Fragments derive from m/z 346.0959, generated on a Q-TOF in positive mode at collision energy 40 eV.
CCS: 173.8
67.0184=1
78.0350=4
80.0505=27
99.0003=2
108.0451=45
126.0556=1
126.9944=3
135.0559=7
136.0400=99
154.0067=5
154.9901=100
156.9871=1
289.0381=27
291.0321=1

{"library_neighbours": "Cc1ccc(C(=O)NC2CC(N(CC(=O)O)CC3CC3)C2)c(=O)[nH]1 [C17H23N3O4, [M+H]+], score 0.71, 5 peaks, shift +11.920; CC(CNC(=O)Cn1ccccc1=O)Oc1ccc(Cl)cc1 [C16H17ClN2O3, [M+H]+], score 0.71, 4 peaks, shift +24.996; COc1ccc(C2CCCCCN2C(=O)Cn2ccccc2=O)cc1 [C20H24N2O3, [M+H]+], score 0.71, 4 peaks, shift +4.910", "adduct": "[M+H]+", "neutral_mass": "345.0880", "formula": "C17H16ClN3O3", "fragments": "289.0381 C14H10ClN2O3+, 154.0067 C7H5ClNO+, 136.0400 C7H6NO2+, 135.0559 C7H7N2O+, 108.0451 C6H6NO+, 80.0505 C5H6N+, 78.0350 C5H4N+", "smiles": "Cn1ccc(C(=O)Nc2ccc(C(=O)NC3CC3)c(Cl)c2)cc1=O"}
